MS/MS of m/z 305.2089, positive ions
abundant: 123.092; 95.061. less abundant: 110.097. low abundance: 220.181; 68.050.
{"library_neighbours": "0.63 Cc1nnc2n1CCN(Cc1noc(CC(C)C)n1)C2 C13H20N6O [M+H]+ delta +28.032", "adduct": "[M+H]+", "formula": "C15H24N6O", "precursor_ion": "C15H25N6O+", "rdbe": "7", "groups": "alcohol; tertiary amine; piperidine; pyrazole", "smiles": "CCn1cc(CCN2CCCC(O)(Cn3ccnn3)C2)cn1", "instrument": "Bruker timsTOF Pro 2", "collision_energy": "40 eV", "ccs": "168.2"}
